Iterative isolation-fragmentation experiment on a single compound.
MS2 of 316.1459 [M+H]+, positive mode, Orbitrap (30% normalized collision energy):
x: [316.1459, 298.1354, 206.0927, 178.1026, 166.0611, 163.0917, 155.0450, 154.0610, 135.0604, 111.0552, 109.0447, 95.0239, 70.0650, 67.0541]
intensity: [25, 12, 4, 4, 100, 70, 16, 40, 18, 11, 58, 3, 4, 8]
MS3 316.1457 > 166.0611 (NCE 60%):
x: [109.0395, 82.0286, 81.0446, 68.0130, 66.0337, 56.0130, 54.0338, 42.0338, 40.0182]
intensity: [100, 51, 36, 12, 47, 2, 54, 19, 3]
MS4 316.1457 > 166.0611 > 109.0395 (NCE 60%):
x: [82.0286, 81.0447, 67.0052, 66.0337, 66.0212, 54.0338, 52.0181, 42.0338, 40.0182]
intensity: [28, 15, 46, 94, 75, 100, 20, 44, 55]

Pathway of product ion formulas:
C17H19FN3O2+ -(C10H11F)-> C7H8N3O2+ -(C2H3NO)-> C5H5N2O+
formula	C17H18FN3O2
smiles	COc1nccc(C(=O)N2CCCC2Cc2cccc(F)c2)n1
